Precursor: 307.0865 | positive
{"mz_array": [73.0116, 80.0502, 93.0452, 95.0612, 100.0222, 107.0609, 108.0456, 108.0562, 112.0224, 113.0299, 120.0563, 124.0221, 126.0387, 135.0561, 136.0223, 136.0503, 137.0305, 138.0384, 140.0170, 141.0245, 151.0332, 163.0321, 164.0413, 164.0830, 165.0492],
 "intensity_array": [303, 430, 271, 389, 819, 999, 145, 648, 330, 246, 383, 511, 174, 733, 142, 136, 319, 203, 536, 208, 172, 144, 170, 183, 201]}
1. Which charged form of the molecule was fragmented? [M+H]+
2. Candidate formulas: C13H14N4O3S (+1.8 ppm), C11H19N2O4PS (-3.6 ppm), C19H15O2P (-5.7 ppm); 65 CHNOPSFCl formulas within 10 ppm
3. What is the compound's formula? C13H14N4O3S
4. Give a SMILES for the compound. Cc1csc(C2CN(c3cc(C(=O)O)ncn3)CCO2)n1
5. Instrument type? Bruker timsTOF Pro 2
6. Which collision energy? 60 eV
7. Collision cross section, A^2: 166.3
